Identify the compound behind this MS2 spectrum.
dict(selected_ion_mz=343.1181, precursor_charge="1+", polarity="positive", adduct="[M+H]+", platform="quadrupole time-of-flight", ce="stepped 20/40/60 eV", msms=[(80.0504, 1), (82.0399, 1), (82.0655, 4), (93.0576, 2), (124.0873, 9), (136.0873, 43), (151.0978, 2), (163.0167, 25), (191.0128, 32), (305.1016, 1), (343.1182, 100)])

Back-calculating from [M+H]+, 343.1181 - 1.0073 yields a neutral mass of 342.1108 Da.
Elemental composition C15H14F4N4O (+1.3 ppm, RDBE 9), picked from 84 formulas within 10 ppm.
Annotated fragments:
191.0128 C8H3F4O+, loss of C7H12N4
163.0167 C7H3F4+, loss of C8H12N4O
136.0873 C7H10N3+, loss of C8H5F4NO
124.0873 C6H10N3+, loss of C9H5F4NO
The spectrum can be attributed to 3-fluoro-N-({5H,6H,7H,8H-[1,2,4]triazolo[4,3-a]pyridin-3-yl}methyl)-4-(trifluoromethyl)benzamide, C15H14F4N4O, O=C(NCc1nnc2n1CCCC2)c1ccc(C(F)(F)F)c(F)c1.
